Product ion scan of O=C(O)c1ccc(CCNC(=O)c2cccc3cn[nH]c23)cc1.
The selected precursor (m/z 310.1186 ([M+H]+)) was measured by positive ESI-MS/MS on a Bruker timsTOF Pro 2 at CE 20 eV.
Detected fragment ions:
131.0499:16 145.0402:100 148.0764:2 149.0603:2 292.1090:38 310.1194:15
